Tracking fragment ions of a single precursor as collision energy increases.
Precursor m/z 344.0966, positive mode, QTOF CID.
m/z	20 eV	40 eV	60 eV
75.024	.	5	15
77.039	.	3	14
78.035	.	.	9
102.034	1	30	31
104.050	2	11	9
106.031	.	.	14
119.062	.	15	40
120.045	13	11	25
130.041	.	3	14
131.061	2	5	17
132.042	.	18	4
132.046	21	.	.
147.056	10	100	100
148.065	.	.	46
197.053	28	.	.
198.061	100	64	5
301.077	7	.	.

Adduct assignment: [M+H]+
Write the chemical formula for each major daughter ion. 102.034 C7H4N+
Molecular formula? C16H11F2N5O2
Q: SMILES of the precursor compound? n1nc(COc2ccc(C#N)cc2)n(-c2ccc(OC(F)F)cc2)n1
